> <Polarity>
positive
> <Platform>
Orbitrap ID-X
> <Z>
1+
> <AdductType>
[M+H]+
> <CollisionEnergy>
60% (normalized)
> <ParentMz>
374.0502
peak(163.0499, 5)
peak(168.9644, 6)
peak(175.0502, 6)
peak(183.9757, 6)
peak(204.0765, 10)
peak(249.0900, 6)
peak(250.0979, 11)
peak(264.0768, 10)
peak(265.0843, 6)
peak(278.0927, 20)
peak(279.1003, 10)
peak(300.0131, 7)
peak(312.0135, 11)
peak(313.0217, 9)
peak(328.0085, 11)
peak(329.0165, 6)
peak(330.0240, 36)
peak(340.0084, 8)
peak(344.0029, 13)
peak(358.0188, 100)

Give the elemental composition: C17H16BrN3O2
Name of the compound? EBE-A22
Can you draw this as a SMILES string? COc1cc2ncnc(N(C)c3cccc(Br)c3)c2cc1OC
